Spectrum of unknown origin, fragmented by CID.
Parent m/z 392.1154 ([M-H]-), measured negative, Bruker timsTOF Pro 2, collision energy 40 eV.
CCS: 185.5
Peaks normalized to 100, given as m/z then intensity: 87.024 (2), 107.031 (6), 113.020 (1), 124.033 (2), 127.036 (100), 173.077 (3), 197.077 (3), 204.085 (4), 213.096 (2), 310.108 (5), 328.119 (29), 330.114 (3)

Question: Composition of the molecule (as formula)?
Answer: C20H21F2NO3S
Question: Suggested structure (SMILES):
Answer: O=C(O)c1sccc1CN1C2CCC1CC(O)(Cc1ccc(F)cc1F)C2
